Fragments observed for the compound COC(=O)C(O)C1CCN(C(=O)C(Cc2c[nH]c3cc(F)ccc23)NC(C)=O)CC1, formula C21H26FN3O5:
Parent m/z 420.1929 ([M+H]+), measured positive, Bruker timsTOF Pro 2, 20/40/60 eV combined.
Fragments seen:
96.081   3.6 <C6H10N+>, 114.092   21.2 <C6H12NO+>, 148.056   2.2 <C9H7FN+>, 150.072   8.8 <C9H9FN+>, 160.056   3.9 <C10H7FN+>, 174.113   100.0 <C8H16NO3+>, 177.083   33.7 <C10H10FN2+>, 187.067   3.9 <C11H8FN2+>, 188.051   4.9 <C11H7FNO+>, 205.078   7.4 <C11H10FN2O+>, 219.094   13.4 <C12H12FN2O+>, 247.089   10.0 <C13H12FN2O2+>
Collision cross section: 195.0
